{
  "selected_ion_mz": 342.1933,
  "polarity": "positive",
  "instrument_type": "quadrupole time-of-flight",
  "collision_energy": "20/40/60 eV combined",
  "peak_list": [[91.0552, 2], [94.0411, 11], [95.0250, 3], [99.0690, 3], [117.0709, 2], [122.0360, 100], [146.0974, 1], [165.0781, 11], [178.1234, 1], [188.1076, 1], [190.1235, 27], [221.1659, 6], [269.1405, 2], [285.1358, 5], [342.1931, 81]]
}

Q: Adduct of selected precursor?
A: [M+H]+
Q: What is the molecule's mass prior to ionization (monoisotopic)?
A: 341.1852
Q: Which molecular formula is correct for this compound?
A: C18H23N5O2
Q: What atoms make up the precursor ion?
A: C18H24N5O2+
Q: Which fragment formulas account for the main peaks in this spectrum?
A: 221.1659 C13H21N2O+, 190.1235 C12H16NO+, 165.0781 C7H9N4O+, 122.0360 C5H4N3O+, 94.0411 C4H4N3+
Q: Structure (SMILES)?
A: N(C)(CC1OCCN(C)C1c1ccccc1)C(=O)c1cncnc1N
